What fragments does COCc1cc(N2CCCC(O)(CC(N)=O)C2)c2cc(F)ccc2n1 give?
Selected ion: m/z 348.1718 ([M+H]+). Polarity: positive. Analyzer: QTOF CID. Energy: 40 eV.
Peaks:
{229.114, 19%}[C14H14FN2+] {239.099, 15%}[C15H12FN2+] {253.114, 13%}[C16H14FN2+] {254.121, 17%} {257.109, 100%}[C15H14FN2O+] {281.109, 14%}[C17H14FN2O+] {289.135, 71%}[C16H18FN2O2+] {348.172, 11%}[C18H23FN3O3+]
CCS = 180.3
